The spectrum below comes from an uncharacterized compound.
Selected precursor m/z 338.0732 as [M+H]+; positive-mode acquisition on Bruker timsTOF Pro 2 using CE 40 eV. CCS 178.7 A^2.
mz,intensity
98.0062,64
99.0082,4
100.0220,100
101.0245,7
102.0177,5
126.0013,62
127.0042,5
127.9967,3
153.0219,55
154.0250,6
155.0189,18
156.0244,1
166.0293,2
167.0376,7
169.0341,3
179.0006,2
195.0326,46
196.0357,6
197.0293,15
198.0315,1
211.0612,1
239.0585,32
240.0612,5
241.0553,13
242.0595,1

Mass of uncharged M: 337.0652
Peak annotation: 239.0585 C11H12ClN2O2+, 195.0326 C9H8ClN2O+, 167.0376 C8H8ClN2+, 153.0219 C7H6ClN2+, 126.0013 C5H4NOS+, 100.0220 C4H6NS+, 98.0062 C4H4NS+
Write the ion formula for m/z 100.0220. C4H6NS+
Neutral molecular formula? C15H16ClN3O2S
Enter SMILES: Cc1ncc(C(=O)Nc2cccc(Cl)c2N2CCOCC2)s1
